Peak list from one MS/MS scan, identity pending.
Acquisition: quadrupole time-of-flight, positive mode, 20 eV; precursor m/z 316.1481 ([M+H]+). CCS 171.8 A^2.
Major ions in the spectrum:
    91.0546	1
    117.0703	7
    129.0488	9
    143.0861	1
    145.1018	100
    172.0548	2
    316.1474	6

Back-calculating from [M+H]+, 316.1481 - 1.0073 yields a neutral mass of 315.1408 Da.
Mass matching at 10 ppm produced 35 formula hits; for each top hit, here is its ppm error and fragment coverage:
C17H21N3OS +0.9 ppm, 100%
C14H22FN3O2S -2.7 ppm, 100%
C14H19F2N3O3 +4.4 ppm, 98%
C8H20F2N7O2P +7.6 ppm, 99%
C14H25N3OS2 -9.8 ppm, 99%
Result: C17H21N3OS (+0.9 ppm, RDBE 9). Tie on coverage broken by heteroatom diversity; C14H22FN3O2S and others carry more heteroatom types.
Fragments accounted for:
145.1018 C11H13+, loss of C6H9N3OS
129.0488 C5H9N2S+, loss of C12H13NO
117.0703 C9H9+, loss of C8H13N3OS
The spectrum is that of 3-methyl-1-[(2-methylcyclopropyl)(phenyl)methyl]-3-[(1,3-thiazol-2-yl)methyl]urea, C17H21N3OS, SMILES c1csc(CN(C)C(=O)NC(c2ccccc2)C2CC2C)n1.
